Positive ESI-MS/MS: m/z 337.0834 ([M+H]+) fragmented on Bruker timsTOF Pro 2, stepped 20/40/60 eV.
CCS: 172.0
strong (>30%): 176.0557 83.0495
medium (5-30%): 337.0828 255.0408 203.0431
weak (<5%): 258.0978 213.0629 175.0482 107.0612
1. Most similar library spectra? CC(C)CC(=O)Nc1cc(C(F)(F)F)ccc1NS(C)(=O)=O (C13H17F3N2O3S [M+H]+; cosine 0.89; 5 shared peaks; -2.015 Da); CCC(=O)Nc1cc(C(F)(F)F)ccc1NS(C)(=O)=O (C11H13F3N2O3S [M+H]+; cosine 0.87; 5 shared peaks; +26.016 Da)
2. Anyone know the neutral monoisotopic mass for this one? 336.0755
3. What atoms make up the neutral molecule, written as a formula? C13H15F3N2O3S
4. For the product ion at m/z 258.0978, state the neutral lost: CH3O2S
5. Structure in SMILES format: CS(=O)(=O)Nc1ccc(C(F)(F)F)cc1NC(=O)C1CCC1
